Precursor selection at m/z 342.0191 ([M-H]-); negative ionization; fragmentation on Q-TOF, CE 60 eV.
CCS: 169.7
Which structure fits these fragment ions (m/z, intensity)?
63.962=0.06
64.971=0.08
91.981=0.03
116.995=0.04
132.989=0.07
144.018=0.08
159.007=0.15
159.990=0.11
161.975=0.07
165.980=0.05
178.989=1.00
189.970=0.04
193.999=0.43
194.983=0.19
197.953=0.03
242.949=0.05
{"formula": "C12H13ClF3NO3S", "smiles": "O=S(=O)(NCC1CCOC1)c1ccc(Cl)c(C(F)(F)F)c1"}
